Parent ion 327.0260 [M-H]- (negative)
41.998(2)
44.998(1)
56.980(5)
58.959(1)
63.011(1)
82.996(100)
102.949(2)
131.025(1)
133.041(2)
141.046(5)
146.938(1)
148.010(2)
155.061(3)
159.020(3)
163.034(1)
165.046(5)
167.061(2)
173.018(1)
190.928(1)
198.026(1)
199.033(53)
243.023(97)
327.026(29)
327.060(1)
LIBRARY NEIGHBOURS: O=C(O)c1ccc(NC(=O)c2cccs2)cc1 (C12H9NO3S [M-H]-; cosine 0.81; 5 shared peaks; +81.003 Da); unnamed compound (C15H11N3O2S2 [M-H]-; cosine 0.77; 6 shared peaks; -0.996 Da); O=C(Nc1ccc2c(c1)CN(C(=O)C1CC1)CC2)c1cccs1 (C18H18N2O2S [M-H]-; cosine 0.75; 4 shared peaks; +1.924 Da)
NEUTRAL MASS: 328.0340
FORMULA: C16H12N2O2S2
GROUPS: amide; benzene ring; thiophene
NAME: N-{2-[(2-thienylcarbonyl)amino]phenyl}-2-thiophenecarboxamide
SMILES: O=C(Nc1ccccc1NC(=O)c1cccs1)c1cccs1
INSTRUMENT: Orbitrap ID-X, MSn scans merged into one pseudo-MS2
COLLISION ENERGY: NCE 20/30/40/60 merged
